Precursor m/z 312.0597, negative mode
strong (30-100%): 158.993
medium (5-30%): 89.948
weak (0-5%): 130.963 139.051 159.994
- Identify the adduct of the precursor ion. [M-H]-
- Which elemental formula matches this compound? C11H15N5O2S2
- Count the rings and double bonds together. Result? 7
- Structural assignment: CCNc1nnc(SCc2cc(=O)n(C)c(=O)n2C)s1
- Instrument: Bruker timsTOF Pro 2
- Energy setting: 60 eV
- CCS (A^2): 169.9
